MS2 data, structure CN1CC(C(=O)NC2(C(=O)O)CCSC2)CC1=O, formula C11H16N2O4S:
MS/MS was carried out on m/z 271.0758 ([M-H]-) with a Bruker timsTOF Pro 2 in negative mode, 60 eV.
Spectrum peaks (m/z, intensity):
MODERATE [5-30%]: [83.050 [C5H7O-]	84.046 [C4H6NO-]	97.029 [C5H5O2-]	109.017 [C5H3NO2-]	140.071 [C7H10NO2-]]
MAJOR [>30%]: [96.046 [C5H6NO-]	112.040 [C5H6NO2-]	124.041 [C6H6NO2-]]
